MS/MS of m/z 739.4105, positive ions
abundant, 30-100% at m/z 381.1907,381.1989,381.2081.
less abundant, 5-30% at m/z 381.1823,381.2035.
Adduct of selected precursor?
[2M+Na]+
What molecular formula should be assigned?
C18H26N6O2
Instrument:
Bruker timsTOF Pro 2
Collision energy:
40 eV
CCS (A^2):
273.8
